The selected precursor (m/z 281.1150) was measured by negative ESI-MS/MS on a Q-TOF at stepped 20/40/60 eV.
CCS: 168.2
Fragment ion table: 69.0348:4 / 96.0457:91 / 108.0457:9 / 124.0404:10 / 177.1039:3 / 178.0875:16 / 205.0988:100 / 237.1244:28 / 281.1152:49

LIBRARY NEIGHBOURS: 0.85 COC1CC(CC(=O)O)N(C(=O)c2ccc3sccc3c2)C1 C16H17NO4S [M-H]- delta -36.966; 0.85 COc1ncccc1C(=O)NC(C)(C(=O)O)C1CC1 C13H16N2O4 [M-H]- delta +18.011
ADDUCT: [M-H]-
CANDIDATE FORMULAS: C9H14F4N6 (+2.4 ppm), C13H18N2O5 (+2.5 ppm), C13H19ClN4O (-8.7 ppm); 24 CHNOPSFCl formulas within 10 ppm
FORMULA: C13H18N2O5
PRECURSOR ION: C13H17N2O5-
FRAGMENTS: 237.1244 C12H17N2O3-, 205.0988 C11H13N2O2-, 178.0875 C10H12NO2-, 124.0404 C6H6NO2-, 96.0457 C5H6NO-
SMILES: CCc1ncoc1C(=O)N1CCC(COC)(C(=O)O)C1
